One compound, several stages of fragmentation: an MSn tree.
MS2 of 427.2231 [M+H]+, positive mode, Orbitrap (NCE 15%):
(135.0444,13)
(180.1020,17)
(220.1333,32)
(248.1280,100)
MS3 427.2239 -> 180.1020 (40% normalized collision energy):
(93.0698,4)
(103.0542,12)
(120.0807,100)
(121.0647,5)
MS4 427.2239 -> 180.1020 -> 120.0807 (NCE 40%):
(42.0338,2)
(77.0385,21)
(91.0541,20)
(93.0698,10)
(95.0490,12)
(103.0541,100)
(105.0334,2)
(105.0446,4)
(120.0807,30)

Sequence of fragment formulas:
C24H31N2O5+ -(C14H17NO3)-> C10H14NO2+ -(C2H4O2)-> C8H10N+
{"formula": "C24H30N2O5", "smiles": "COC(=O)C(Cc1ccccc1)NC(=O)C(CC(C)C)NC(=O)c1ccc(OC)cc1"}
